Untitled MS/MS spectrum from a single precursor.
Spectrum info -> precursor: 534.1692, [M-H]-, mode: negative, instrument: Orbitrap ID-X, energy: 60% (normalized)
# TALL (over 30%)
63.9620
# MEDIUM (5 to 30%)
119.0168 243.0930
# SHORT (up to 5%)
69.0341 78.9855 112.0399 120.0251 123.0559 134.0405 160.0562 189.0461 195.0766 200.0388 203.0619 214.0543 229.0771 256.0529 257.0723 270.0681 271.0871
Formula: C23H29F4N3O5S
Smiles: CCC(NC(=O)C(CS(=O)(=O)CC1CC1)NC(c1ccc(F)cc1)C(F)(F)F)C(=O)C(=O)NC1CC1
